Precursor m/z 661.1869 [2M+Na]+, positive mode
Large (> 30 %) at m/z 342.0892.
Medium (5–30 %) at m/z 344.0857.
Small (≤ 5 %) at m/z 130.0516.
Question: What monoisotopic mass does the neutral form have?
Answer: 319.0991
Question: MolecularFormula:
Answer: C15H17N3O3S
Question: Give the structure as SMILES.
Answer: CCC(=O)Nc1ccc(S(=O)(=O)Nc2ccc(C)cn2)cc1
Question: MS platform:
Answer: Bruker timsTOF Pro 2
Question: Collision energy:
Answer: stepped 20/40/60 eV
Question: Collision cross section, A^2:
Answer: 255.8
